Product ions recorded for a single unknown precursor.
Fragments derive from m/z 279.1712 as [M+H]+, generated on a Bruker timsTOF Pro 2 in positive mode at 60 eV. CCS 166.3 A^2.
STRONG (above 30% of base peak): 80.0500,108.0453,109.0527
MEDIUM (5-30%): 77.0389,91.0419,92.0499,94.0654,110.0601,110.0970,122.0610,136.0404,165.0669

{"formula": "C15H22N2O3", "smiles": "COCC1CCCCN(C(=O)c2cc(C)nc(O)c2)C1"}
